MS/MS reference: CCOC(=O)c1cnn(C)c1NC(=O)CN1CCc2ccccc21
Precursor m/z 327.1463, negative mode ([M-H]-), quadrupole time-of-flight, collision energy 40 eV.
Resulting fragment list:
tall (over 30%):
96.0570 / 140.0469 / 168.0770
medium (5 to 30%):
81.0333 / 106.0402 / 107.0113 / 122.0352 / 139.0386 / 158.0613 / 164.0465 / 164.0501 / 176.0720 / 281.1046 / 327.1463
short (up to 5%):
94.0406 / 163.0403
CCS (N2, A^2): 177.7
